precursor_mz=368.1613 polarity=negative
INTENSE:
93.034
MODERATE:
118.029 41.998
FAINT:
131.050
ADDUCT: [M-H]-
CANDIDATE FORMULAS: C20H23N3O4 (-0.8 ppm), C14H32N3O2PS2 (+3.3 ppm), C13H20F5N7 (-4.0 ppm); 31 CHNOPSFCl formulas within 5 ppm
FORMULA: C20H23N3O4
FRAGMENTS: 118.029 C7H4NO-, 93.034 C6H5O-, 41.998 CNO-
SMILES: N#CC1(CCCN2C(=O)NC3(CCOc4ccccc43)C2=O)CCOCC1
INSTRUMENT: Orbitrap ID-X
COLLISION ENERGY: NCE 60%
